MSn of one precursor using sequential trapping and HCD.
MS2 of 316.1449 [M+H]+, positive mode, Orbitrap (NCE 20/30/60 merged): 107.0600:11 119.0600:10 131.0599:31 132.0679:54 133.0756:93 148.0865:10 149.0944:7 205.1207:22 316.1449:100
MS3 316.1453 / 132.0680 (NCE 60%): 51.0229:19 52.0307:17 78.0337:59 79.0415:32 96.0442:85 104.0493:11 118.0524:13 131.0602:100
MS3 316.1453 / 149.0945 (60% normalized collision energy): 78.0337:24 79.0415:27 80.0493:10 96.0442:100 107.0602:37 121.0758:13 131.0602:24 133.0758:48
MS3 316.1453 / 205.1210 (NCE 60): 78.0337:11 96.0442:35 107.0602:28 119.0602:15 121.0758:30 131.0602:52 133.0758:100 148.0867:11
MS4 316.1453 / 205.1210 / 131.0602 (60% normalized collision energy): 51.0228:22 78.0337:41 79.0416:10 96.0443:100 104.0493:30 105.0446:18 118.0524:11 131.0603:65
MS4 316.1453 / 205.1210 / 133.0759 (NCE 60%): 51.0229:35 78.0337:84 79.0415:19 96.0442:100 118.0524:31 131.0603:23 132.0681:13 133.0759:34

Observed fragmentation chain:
C17H19FN3O2+, minus C9H11FNO2 gives C8H8N2+
C17H19FN3O2+, minus C9H8FO2 gives C8H11N3+
C17H19FN3O2+, minus C6H4FO gives C11H15N3O+, minus C3H8NO gives C8H7N2+
C17H19FN3O2+, minus C6H4FO gives C11H15N3O+, minus C3H6NO gives C8H9N2+
{"formula": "C17H18FN3O2", "smiles": "CC(Oc1ccccc1F)C(=O)NC1CN(c2ccccn2)C1"}
